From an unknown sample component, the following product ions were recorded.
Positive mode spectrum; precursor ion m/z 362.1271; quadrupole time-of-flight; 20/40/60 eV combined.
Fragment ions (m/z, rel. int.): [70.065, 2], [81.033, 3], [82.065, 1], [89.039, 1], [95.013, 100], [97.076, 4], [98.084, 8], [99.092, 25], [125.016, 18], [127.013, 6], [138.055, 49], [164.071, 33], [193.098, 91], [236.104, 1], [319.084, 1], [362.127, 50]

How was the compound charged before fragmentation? [M+H]+. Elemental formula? C18H20ClN3O3. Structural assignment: O=C(CN1CCN(C(=O)c2ccco2)CC1)NCc1ccc(Cl)cc1.
